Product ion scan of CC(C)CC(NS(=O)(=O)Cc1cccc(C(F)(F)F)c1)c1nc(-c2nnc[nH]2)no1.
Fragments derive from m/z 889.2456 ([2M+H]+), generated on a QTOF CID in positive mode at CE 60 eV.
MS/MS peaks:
86.0973,27 C5H12N+
138.0417,8
141.0518,4
159.0425,100
318.1536,17
